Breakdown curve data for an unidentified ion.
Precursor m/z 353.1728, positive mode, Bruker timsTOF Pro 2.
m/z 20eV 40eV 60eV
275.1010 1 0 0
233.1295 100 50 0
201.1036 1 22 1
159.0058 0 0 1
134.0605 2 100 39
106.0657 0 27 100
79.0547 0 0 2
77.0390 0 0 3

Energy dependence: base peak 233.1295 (C13H17N2O2+) at low CE -> 106.0657 (C7H8N+) at high CE.
Which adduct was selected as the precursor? [M+H]+. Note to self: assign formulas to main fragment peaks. 233.1295 C13H17N2O2+, 201.1036 C12H13N2O+, 134.0605 C8H8NO+, 106.0657 C7H8N+. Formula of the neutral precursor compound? C18H20N6O2. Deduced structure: COC1CC(c2nnc3cnccn23)N(Cc2ccc(C(N)=O)cc2)C1.
